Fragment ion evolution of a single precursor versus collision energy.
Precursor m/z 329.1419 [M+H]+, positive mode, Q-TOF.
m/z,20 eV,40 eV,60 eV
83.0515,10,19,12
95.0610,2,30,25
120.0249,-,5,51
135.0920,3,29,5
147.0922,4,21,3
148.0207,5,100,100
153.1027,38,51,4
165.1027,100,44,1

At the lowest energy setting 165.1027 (C9H13N2O+) is the base peak; at the highest, 148.0207 (C8H3FNO+) is.
Fragments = 165.1027 C9H13N2O+, 153.1027 C8H13N2O+, 148.0207 C8H3FNO+, 147.0922 C9H11N2+, 135.0920 C8H11N2+, 120.0249 C7H3FN+
Formula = C17H17FN4O2
Name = rac-3-cyano-4-fluoro-N-{[(2R,3S)-2-(1-methyl-1H-pyrazol-4-yl)oxolan-3-yl]methyl}benzamide
Smiles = C1CC(CNC(=O)c2ccc(F)c(C#N)c2)C(c2cnn(C)c2)O1
